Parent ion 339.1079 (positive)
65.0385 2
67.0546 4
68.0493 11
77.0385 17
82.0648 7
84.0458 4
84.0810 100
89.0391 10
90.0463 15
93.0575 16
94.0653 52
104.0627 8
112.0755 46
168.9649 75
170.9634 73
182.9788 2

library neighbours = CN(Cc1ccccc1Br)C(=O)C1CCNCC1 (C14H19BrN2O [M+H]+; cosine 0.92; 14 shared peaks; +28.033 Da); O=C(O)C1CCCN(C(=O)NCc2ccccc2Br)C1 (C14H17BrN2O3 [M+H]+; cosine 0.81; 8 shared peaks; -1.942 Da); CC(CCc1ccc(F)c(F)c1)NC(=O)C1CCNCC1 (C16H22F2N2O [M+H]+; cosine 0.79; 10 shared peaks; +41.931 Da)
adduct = [M+H]+
formula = C16H23BrN2O
precursor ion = C16H24BrN2O+
diagnostic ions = 84.0810 = tetrahydropyridinium (piperidine type), 77.0385 = phenyl
groups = amide, secondary amine, benzene ring, piperidine, aryl bromide
smiles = CC(C)(CNC(=O)C1CCNCC1)c1ccccc1Br
name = N-[2-(2-bromophenyl)-2-methylpropyl]piperidine-4-carboxamide
instrument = Bruker timsTOF Pro 2
collision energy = 60 eV
ccs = 171.9
